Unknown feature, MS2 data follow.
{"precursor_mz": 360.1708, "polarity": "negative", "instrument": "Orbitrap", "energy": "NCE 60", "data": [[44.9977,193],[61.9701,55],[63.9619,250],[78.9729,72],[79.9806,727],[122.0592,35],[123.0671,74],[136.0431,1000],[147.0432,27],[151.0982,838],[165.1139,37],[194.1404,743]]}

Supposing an [M+HCOO]- ion, M works out to 360.1708 - 44.9982 = 315.1726 Da.
At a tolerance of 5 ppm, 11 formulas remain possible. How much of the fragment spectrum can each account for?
C13H25N5O2S -0.9 ppm, 100%
C11H19F2N9 -1.7 ppm, 48%
C8H26ClN9S +1.8 ppm, 57%
C10H26FN5O3S -4.6 ppm, 97%
Final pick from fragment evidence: C13H25N5O2S, at -0.9 ppm, RDBE 4.
Top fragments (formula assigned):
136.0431 C4H10NO2S-, loss of C10H16N4O2
123.0671 C5H7N4-, loss of C9H19NO4S
122.0592 C5H6N4-, loss of C9H20NO4S
79.9806 H2NO2S-, loss of C14H24N4O2
78.9729 HNO2S-, loss of C14H25N4O2
63.9619 O2S-, loss of C14H26N5O2
61.9701 NOS-, loss of C14H26N4O3
Parts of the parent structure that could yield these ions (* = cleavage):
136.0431 *NS(=O)(=O)CCCC
123.0671 *Nc1cc(N*)nc(C)n1
122.0592 *Nc1cc(N*)nc(C)n1
79.9806 *NS(*)(=O)=O
Compound: S(=O)(=O)(CCCC)NCCNc1cc(NCC)nc(C)n1; Formula: C13H25N5O2S
